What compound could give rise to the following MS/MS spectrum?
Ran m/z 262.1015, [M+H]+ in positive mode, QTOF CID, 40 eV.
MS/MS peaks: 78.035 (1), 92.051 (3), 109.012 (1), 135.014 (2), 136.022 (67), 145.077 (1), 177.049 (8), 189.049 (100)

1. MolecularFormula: C13H15N3OS
2. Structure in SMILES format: CC(=O)N(C)CCc1nc(-c2ccccn2)cs1
